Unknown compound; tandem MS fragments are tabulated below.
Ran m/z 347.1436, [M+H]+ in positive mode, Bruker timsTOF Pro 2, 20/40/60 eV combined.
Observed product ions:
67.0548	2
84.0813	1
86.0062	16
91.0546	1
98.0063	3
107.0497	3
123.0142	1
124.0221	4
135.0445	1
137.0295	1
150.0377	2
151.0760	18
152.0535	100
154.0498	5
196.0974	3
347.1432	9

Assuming [M+H]+, what neutral mass results? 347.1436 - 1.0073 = 346.1363 Da.
Formula: C18H22N2O3S, +3.5 ppm, RDBE 9 (one of 77 candidates at 10 ppm).
Which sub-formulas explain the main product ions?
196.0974 C10H14NO3+, loss of C8H9NS
152.0535 C8H10NS+, loss of C10H13NO3
151.0760 C9H11O2+, loss of C9H12N2OS
124.0221 C6H6NS+, loss of C12H17NO3
107.0497 C7H7O+, loss of C11H16N2O2S; hydroxybenzyl
86.0062 C3H4NS+, loss of C15H19NO3
Interpreted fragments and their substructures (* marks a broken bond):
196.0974 *NC(=O)Cc1ccc(OC)c(OC)c1
152.0535 *C1(c2nccs2)CCCC1
151.0760 *Cc1ccc(OC)c(OC)c1
86.0062 *c1nccs1
The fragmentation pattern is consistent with COc1ccc(CC(=O)NC2(c3nccs3)CCCC2)cc1OC, formula C18H22N2O3S.
